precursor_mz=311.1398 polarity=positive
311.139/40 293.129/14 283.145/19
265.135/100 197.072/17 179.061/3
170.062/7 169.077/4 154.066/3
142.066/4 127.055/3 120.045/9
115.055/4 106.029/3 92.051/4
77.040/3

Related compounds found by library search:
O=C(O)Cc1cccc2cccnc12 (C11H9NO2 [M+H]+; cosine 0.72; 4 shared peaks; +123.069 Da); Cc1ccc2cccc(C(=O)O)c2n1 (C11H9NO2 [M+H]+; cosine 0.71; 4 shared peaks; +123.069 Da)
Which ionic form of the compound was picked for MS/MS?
[M+H]+
Proposed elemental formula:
C18H18N2O3
Which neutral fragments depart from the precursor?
CO (carbon monoxide) to 283.145; CH2O2 (formic acid (or H2O + CO)) to 265.135
Give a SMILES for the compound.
O=C(O)c1cc(C(=O)N(CC2CCC2)c2ccccc2)ccn1
Instrument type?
Bruker timsTOF Pro 2
Collision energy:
stepped 20/40/60 eV
CCS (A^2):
176.6
